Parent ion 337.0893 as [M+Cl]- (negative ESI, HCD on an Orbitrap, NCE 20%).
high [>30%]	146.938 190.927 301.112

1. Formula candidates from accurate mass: C15H18N4OS (-0.8 ppm), C10H21F2N2O4P (-2.7 ppm), C12H24F2O2S2 (+4.4 ppm), C16H19N2O2P (+4.9 ppm); 21 CHNOPSFCl formulas within 5 ppm
2. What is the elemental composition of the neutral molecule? C15H18N4OS
3. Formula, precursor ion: C15H18ClN4OS-
4. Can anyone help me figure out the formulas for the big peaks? 301.112 C15H17N4OS-
5. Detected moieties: amide; thioether; benzene ring
6. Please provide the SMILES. CCC(C(=O)Nc1nnc2n1CCCS2)c1ccccc1
